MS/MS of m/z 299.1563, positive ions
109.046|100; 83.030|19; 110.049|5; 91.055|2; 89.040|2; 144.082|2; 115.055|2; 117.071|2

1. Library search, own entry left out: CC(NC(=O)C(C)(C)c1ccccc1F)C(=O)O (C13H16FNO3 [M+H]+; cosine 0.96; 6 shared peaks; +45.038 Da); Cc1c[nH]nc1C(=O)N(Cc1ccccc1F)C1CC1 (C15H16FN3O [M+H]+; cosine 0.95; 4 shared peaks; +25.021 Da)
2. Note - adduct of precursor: [M+H]+
3. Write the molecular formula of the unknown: C18H19FN2O
4. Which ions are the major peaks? 109.046 C7H6F+
5. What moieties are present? amide; tertiary amine; benzene ring; pyrrolidine; aryl fluoride
6. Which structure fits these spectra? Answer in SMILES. NC(=O)C1(c2ccccc2)CCN(Cc2ccccc2F)C1
7. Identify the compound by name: 1-[(2-fluorophenyl)methyl]-3-phenylpyrrolidine-3-carboxamide
8. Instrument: Bruker timsTOF Pro 2
9. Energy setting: 60 eV
10. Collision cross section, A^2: 167.0
